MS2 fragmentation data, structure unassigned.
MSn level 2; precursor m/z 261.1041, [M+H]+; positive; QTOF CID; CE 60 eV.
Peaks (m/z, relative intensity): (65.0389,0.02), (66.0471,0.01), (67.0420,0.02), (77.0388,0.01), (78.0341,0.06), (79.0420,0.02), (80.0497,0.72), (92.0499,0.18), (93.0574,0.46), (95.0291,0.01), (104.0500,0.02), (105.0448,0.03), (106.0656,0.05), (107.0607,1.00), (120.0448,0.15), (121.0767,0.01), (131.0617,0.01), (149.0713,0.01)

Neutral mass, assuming [M+H]+: 261.1041 - 1.0073 = 260.0968 Da.
Entry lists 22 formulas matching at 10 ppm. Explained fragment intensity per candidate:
C7H13FN8S +0.1 ppm, 100%
C11H14F2N2O3 -1.6 ppm, 100%
C14H13FN2O2 +2.8 ppm, 100%
C14H16N2OS -5.8 ppm, 100%
C9H14ClFN6 +6.0 ppm, 100%
No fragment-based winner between C14H13FN2O2 and C7H13FN8S; C14H13FN2O2 is assigned (+2.8 ppm, RDBE 9).
How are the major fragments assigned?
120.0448 C7H6NO+, loss of C7H8FNO
107.0607 C6H7N2+, loss of C8H7FO2
93.0574 C6H7N+, loss of C8H7FNO2
92.0499 C6H6N+, loss of C8H8FNO2
80.0497 C5H6N+, loss of C9H8FNO2
Solution: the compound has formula C14H13FN2O2 and SMILES O=C(COc1ccc(F)cc1)NCc1cccnc1.
